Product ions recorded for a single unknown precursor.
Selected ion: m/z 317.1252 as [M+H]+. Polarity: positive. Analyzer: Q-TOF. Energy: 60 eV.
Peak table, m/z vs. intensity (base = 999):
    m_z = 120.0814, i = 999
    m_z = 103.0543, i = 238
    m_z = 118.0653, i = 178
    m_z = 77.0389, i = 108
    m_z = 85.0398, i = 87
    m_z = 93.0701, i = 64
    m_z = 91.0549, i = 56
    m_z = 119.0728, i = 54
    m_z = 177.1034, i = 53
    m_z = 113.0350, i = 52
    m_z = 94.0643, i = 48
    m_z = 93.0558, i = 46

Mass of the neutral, [M+H]+ basis: 317.1252 - 1.0073 = 316.1179 Da
Filtering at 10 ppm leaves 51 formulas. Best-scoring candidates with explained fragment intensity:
C12H17FN4O5 -1.2 ppm, 98%
C15H16N4O4 +2.4 ppm, 98%
C13H21N2O5P -2.8 ppm, 98%
Rather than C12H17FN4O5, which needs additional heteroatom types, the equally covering C15H16N4O4 is selected (+2.4 ppm, RDBE 10).
With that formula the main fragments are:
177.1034 C10H13N2O+, loss of C5H4N2O3
120.0814 C8H10N+, loss of C7H7N3O4
119.0728 C8H9N+, loss of C7H8N3O4
118.0653 C8H8N+, loss of C7H9N3O4
113.0350 C4H5N2O2+, loss of C11H12N2O2
103.0543 C8H7+, loss of C7H10N4O4
91.0549 C7H7+, loss of C8H10N4O4; benzyl/tropylium
85.0398 C3H5N2O+, loss of C12H12N2O3
77.0389 C6H5+, loss of C9H12N4O4; phenyl
Parts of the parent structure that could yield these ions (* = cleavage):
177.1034 *Nc1ccc2c(c1)C(=O)N(C)CC2
113.0350 *CN1CC(=O)NC1=O
This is 2-(2,4-dioxoimidazolidin-1-yl)-N-(2-methyl-1-oxo-1,2,3,4-tetrahydroisoquinolin-7-yl)acetamide (C15H16N4O4): CN1CCc2ccc(NC(=O)CN3CC(=O)NC3=O)cc2C1=O
